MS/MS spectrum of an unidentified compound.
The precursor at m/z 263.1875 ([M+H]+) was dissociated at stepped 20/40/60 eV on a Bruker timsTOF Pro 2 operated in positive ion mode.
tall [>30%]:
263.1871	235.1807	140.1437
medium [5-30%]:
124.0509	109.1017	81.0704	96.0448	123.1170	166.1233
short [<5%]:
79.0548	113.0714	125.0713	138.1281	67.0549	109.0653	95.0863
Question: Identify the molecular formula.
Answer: C14H22N4O
Question: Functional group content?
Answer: amide; pyrrolidine
Question: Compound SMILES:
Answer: CC1(C)CN(C(=O)CCc2c[nH]nn2)C2CCCC21
